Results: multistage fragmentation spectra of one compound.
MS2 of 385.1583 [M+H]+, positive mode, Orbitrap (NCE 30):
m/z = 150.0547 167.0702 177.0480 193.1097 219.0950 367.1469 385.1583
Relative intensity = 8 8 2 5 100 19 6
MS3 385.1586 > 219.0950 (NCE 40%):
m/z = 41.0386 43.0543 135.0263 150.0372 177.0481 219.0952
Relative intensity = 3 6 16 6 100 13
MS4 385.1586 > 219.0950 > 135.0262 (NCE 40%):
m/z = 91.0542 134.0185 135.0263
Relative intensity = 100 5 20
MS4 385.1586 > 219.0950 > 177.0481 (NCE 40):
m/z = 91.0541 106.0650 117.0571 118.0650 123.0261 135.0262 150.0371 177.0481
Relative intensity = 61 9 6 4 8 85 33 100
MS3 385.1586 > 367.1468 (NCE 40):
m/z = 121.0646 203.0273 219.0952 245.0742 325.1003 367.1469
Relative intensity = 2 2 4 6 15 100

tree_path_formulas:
C21H25N2O3S+ -(C9H10O3)-> C12H15N2S+ -(C3H6)-> C9H9N2S+
C21H25N2O3S+ -(H2O)-> C21H23N2O2S+
Question: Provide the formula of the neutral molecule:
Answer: C21H24N2O3S
Question: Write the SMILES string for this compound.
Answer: CC(C)c1ccc(-c2csc(NC(=O)C3C4CCC(C4)C3C(=O)O)n2)cc1
